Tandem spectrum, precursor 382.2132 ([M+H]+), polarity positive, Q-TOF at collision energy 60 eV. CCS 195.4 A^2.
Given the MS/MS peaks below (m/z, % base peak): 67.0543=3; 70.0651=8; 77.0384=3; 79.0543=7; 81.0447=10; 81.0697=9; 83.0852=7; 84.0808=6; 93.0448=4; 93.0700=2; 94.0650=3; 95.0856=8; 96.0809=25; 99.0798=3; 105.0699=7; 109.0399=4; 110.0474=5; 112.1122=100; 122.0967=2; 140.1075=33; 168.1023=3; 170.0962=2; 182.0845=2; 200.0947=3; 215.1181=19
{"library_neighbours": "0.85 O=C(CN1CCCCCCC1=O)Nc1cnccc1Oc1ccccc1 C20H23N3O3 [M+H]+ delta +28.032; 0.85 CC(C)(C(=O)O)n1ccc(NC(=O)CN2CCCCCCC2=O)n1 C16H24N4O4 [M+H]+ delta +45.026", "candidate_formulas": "C22H27N3O3 (+1.8 ppm), C16H28N7O2P (+4.5 ppm), C20H24FN7 (-4.7 ppm), C14H32ClN7OS (-4.8 ppm), C17H27F4N3O2 (+5.2 ppm); 50 CHNOPSFCl formulas within 10 ppm", "formula": "C22H27N3O3", "fragments": "215.1181 C13H15N2O+, 140.1075 C8H14NO+, 112.1122 C7H14N+, 96.0809 C6H10N+, 95.0856 C7H11+, 81.0697 C6H9+, 81.0447 C4H5N2+, 70.0651 C4H8N+", "name": "N-[2-(2,3-dimethylphenoxy)pyridin-3-yl]-2-(2-oxoazocan-1-yl)acetamide", "smiles": "Cc1cccc(Oc2ncccc2NC(=O)CN2CCCCCCC2=O)c1C"}
